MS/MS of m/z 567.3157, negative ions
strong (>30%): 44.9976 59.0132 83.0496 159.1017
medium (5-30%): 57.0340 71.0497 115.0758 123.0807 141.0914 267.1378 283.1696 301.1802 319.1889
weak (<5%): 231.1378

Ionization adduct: [M+HCOO]-
Molecule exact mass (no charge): 522.3193
Formulas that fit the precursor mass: C23H47FN6O2S2 (-2.1 ppm), C29H46O8 (-3.4 ppm), C24H46N2O10 (+4.3 ppm); 72 CHNOPSFCl formulas within 5 ppm
What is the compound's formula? C29H46O8
Neutral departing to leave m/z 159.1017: C22H32O7
Which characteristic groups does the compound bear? ester; ketone; alcohol; steroid-type tetracycle
Assigned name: 3-O-Acetyl-20-hydroxyecdysone
Proposed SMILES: CC(=O)OC1CC2C(=O)C=C3C(CCC4(C)C(C(C)(O)C(O)CCC(C)(C)O)CCC34O)C2(C)CC1O
Which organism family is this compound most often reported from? Asteraceae
Instrument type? Orbitrap ID-X
Collision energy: 60% (normalized)
